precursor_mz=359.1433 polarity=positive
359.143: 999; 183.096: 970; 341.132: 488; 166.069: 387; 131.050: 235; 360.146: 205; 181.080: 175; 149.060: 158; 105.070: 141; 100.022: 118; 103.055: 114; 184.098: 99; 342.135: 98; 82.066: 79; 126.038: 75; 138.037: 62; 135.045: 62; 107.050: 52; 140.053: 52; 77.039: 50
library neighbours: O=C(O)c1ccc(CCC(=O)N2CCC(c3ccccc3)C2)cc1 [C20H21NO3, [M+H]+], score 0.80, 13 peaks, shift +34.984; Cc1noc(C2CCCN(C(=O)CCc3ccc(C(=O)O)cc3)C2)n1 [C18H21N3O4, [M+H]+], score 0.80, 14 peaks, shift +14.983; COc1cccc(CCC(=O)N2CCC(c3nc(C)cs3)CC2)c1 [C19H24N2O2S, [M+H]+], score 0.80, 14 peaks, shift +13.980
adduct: [M+H]+
neutral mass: 358.1351
formula: C19H22N2O3S
precursor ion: C19H23N2O3S+
fragments: 341.132 C19H21N2O2S+, 183.096 C9H15N2S+, 181.080 C9H13N2S+, 166.069 C9H12NS+, 131.050 C9H7O+
smiles: Cc1csc(C2CCN(C(=O)CCc3ccc(C(=O)O)cc3)CC2)n1
instrument: Bruker timsTOF Pro 2
collision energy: 20/40/60 eV combined
ccs: 177.7
